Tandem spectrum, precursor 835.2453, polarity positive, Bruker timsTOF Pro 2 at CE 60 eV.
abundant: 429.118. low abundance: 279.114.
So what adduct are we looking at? [2M+Na]+
Candidate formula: C21H18N4O5
Proposed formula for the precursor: C42H36N8NaO10+
